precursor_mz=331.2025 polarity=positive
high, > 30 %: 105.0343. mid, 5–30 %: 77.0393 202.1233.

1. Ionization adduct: [M+H]+
2. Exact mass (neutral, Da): 330.1943
3. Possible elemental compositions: C14H29F3N2OS (-0.1 ppm), C19H26N2O3 (+2.7 ppm), C17H23FN6 (-4.8 ppm), C16H27F5O (-9.0 ppm); 25 CHNOPSFCl formulas within 10 ppm
4. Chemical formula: C19H26N2O3
5. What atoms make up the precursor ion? C19H27N2O3+
6. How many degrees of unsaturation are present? 8
7. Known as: 1-(1-benzoyl-3-methylpiperidine-3-carbonyl)-3-ethylazetidin-3-ol
8. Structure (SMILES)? c1ccccc1C(=O)N1CCCC(C)(C(=O)N2CC(O)(CC)C2)C1
9. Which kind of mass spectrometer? Bruker timsTOF Pro 2
10. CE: 40 eV
11. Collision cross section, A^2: 180.4
